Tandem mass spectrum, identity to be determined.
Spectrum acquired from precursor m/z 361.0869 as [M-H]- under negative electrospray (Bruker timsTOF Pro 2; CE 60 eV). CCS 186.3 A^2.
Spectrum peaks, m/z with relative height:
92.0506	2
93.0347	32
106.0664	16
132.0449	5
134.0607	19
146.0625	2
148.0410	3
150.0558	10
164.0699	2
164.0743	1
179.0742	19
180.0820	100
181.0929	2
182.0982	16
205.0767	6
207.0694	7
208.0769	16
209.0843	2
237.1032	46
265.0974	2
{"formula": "C17H18N2O5S", "smiles": "CNC(=O)c1ccc(S(=O)(=O)Nc2cccc(C)c2C(=O)OC)cc1"}
